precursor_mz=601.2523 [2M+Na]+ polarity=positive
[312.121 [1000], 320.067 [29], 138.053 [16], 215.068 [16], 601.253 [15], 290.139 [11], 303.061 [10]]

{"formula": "C16H19NO4", "groups": "carboxylic acid; amide; benzene ring; pyrrolidine", "name": "1-[2-(2,3-dihydro-1H-inden-5-yloxy)acetyl]pyrrolidine-2-carboxylic acid", "smiles": "O=C(O)C1CCCN1C(=O)COc1ccc2c(c1)CCC2", "instrument": "Bruker timsTOF Pro 2", "collision_energy": "20/40/60 eV combined", "ccs": "226.5"}
